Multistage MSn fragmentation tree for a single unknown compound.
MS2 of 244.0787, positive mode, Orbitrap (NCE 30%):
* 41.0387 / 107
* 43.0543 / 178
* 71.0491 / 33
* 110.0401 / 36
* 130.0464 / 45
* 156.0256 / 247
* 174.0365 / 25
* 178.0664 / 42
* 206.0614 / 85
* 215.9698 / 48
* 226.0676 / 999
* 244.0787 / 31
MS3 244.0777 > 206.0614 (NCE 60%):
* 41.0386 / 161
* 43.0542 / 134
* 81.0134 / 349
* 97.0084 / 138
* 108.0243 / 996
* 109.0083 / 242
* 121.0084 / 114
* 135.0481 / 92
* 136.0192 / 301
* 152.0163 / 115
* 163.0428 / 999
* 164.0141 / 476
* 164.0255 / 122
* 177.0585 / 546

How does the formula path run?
C11H12F2NO3+ -(FH3O)-> C11H9FNO2+
ADDUCT: [M+H]+
FORMULA: C11H11F2NO3
SMILES: CC(C)C(=O)Nc1cc(C(=O)O)c(F)cc1F
